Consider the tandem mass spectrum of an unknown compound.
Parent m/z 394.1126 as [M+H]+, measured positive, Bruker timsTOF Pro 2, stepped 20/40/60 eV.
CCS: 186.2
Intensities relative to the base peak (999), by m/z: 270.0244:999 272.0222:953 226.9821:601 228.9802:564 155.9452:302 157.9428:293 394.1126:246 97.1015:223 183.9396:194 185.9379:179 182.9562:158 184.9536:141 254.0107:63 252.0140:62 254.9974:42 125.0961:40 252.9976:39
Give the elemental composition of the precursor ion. C18H25BrN3O2+
Formula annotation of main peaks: 270.0244 C10H13BrN3O+; 252.0140 C10H11BrN3+; 226.9821 C8H8BrN2O+; 183.9396 C6H3BrNO+; 182.9562 C6H4BrN2+; 155.9452 C5H3BrN+; 125.0961 C8H13O+; 97.1015 C7H13+
Formula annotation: C18H24BrN3O2
RDBE: 8
SMILES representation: O=C(CC1CCCCC1)N1CCN(C(=O)c2ccc(Br)cn2)CC1
What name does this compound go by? 1-[4-(5-bromopyridine-2-carbonyl)piperazin-1-yl]-2-cyclohexylethan-1-one
